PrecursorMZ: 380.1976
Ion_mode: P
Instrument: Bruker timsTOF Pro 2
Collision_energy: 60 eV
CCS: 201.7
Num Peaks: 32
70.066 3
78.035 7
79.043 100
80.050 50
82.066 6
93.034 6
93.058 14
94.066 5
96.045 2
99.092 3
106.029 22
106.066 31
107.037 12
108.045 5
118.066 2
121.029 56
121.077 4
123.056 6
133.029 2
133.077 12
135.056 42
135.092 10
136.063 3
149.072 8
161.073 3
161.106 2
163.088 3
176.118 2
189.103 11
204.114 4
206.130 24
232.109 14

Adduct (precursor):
[M+H]+
Exact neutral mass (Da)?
379.1896
Composition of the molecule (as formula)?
C22H25N3O3
Label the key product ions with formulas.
121.029 C7H5O2+; 80.050 C5H6N+; 79.043 C5H5N+
Compound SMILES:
O=C(NC1CCN(C(=O)c2ccncc2)CC1)c1ccccc1OCC1CC1
